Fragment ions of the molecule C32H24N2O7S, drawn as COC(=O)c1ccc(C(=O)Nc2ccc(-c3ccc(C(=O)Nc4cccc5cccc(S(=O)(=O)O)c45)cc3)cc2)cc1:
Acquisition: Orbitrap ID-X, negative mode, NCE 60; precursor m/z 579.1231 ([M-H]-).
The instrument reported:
peak_mz:
79.9570; 80.9648; 121.0292; 142.0658; 167.0735; 168.0450; 184.0398; 221.0146; 222.0223; 272.1072; 336.1256; 416.0828
Relative:
999; 745; 156; 132; 131; 252; 666; 303; 162; 127; 88; 122
ann:
O3S-; HO3S-; C7H5O2-; C10H8N-; -; C11H6NO-; -; C10H7NO3S-; C10H8NO3S-; C19H14NO-; -; -
